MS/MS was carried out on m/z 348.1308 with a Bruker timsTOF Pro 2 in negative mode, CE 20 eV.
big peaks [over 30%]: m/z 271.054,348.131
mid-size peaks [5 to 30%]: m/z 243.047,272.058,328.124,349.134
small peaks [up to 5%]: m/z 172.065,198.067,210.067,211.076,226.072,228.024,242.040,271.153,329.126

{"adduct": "[M-H]-", "formula": "C16H20FN5OS", "neutral_losses": "FH (hydrogen fluoride) to 328.124", "rdbe": "9", "smiles": "Fc1ccc(-n2nnnc2C2CC2)cc1NC(=O)CSC(C)(C)C"}
